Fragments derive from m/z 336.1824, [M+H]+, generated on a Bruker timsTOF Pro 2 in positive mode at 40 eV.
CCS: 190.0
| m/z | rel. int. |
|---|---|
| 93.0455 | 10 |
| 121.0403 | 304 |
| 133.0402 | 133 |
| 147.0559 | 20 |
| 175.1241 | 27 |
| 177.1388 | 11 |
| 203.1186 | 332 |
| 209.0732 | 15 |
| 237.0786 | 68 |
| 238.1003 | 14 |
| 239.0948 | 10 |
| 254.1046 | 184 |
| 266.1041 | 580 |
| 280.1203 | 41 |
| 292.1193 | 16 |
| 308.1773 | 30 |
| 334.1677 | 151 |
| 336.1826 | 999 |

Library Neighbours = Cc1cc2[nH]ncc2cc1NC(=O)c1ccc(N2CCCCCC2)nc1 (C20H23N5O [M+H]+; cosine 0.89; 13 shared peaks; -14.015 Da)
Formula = C19H21N5O
Fragments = 266.1041 C14H12N5O+, 254.1046 C13H12N5O+, 203.1186 C12H15N2O+, 133.0402 C7H5N2O+, 121.0403 C6H5N2O+
Smiles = O=C(Nc1ccc2[nH]ncc2c1)c1ccc(N2CCCCCC2)nc1
